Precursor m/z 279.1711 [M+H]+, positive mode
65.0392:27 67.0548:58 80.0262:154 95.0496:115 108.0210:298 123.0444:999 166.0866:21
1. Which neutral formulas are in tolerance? C15H22N2O3 (+2.8 ppm), C13H27O4P (-3.1 ppm), C13H24F2N2S (+3.6 ppm), C15H25ClF2 (+9.1 ppm); 13 CHNOPSFCl formulas within 10 ppm
2. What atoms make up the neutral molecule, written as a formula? C15H22N2O3
3. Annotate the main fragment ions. 123.0444 C7H7O2+, 108.0210 C6H4O2+, 80.0262 C5H4O+
4. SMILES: CCc1occc1C(=O)N1CCNC(=O)C1CC(C)C
5. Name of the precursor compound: 4-(2-ethylfuran-3-carbonyl)-3-(2-methylpropyl)piperazin-2-one
6. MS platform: Bruker timsTOF Pro 2
7. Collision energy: 60 eV
8. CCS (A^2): 164.3
